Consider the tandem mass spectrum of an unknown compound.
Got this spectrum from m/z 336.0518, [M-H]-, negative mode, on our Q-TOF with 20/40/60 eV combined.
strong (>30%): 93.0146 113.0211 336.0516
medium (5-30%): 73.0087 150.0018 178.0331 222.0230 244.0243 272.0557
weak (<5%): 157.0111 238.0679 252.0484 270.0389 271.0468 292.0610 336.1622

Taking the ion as [M-H]-, the neutral mass is 336.0518 + 1.0073 = 337.0591 Da.
Formula: C16H13F2NO3S, +1.9 ppm, RDBE 10 (one of 99 candidates at 10 ppm).
Given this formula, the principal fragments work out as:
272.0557 C15H11FNOS-, loss of CHFO2
252.0484 C15H10NOS-, loss of CH2F2O2
244.0243 C13H7FNOS-, loss of C3H5FO2
222.0230 C10H8NO3S-, loss of C6H4F2
178.0331 C9H8NOS-, loss of C7H4F2O2
150.0018 C7H4NOS-, loss of C9H8F2O2
113.0211 C6H3F2-, loss of C10H9NO3S
93.0146 C6H2F-, loss of C10H10FNO3S
73.0087 C6H-, loss of C10H11F2NO3S
Top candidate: 2-(2,6-difluorobenzamido)-4,5,6,7-tetrahydro-1-benzothiophene-3-carboxylic acid, C16H13F2NO3S, SMILES O=C(Nc1sc2c(c1C(=O)O)CCCC2)c1c(F)cccc1F
